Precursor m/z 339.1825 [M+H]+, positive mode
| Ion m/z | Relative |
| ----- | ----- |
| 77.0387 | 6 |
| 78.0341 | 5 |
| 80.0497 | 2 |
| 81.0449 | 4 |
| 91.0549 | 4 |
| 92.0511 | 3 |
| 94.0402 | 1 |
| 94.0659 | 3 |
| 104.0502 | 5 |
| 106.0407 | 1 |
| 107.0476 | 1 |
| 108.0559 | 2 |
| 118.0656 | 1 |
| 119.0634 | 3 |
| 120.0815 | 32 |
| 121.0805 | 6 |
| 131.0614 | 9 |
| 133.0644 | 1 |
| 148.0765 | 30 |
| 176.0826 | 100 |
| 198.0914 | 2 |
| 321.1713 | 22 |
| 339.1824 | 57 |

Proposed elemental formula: C19H22N4O2. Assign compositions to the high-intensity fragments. 176.0826 C9H10N3O+; 148.0765 C9H10NO+; 120.0815 C8H10N+. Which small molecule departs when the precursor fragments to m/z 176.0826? C10H13NO. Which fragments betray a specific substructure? 91.0549 = benzyl/tropylium; 77.0387 = phenyl. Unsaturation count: 11. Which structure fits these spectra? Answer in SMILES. CC1CCN(C(=O)c2ccc(N3CCCC3)nn2)c2c(O)cccc21. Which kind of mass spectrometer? Bruker timsTOF Pro 2. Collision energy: stepped 20/40/60 eV. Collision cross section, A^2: 182.7.
